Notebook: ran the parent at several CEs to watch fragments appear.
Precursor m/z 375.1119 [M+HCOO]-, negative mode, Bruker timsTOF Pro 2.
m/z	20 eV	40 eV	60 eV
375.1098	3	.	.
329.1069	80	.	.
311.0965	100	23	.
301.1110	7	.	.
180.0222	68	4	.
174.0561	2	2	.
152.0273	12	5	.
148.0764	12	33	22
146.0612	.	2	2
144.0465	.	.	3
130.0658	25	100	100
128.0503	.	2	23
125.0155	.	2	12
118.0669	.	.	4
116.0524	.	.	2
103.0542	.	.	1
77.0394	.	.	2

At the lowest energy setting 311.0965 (C18H16ClN2O-) is the base peak; at the highest, 130.0658 (C9H8N-) is.
Which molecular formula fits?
C18H19ClN2O2
Output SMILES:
Cc1cc(CNC(=O)NC2c3ccccc3CC2O)ccc1Cl
